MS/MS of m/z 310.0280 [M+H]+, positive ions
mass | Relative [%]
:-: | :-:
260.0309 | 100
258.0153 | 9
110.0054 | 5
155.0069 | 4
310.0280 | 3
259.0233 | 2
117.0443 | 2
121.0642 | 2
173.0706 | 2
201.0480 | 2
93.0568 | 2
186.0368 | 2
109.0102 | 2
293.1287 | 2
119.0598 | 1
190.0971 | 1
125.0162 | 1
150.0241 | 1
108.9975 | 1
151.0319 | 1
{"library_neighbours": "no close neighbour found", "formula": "C13H9F2N3S2", "fragments": "260.0309 C12H10N3S2+, 258.0153 C12H8N3S2+", "groups": "thioether; benzene ring; thiophene", "smiles": "FC(F)Sc1nnc(-c2cccs2)n1-c1ccccc1", "instrument": "Orbitrap ID-X", "collision_energy": "NCE 45"}
